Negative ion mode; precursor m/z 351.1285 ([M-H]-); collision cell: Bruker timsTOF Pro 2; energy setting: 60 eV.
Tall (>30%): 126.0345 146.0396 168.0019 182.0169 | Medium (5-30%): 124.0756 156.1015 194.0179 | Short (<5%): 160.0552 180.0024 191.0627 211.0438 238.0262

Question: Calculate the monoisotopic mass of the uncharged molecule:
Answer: 352.1354
Question: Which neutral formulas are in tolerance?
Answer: C18H22ClFN2O2 (+1.1 ppm), C15H23ClF2N2O3 (-2.1 ppm), C18H24O5S (+3.8 ppm), C22H16N4O (+9.6 ppm), C16H30ClO2PS (-9.9 ppm); 76 CHNOPSFCl formulas within 10 ppm
Question: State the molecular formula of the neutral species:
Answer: C18H22ClFN2O2
Question: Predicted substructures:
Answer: amide, methoxy, benzene ring, indole, aryl fluoride, aryl chloride
Question: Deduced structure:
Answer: COC1CCCC(C(=O)NCCc2c[nH]c3cc(F)c(Cl)cc23)C1
